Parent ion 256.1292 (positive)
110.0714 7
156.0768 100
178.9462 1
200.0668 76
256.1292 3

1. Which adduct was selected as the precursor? [M+H]+
2. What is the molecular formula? C11H17N3O4
3. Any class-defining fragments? 110.0714 = histidine immonium
4. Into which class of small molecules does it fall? Organic acids and derivatives > Carboxylic acids and derivatives > Amino acids, peptides, and analogues
5. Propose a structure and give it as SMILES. CC(C)(C)OC(=O)NC(Cc1cnc[nH]1)C(=O)O
6. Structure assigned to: Boc-His-OH
7. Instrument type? Orbitrap ID-X
8. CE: NCE 15%
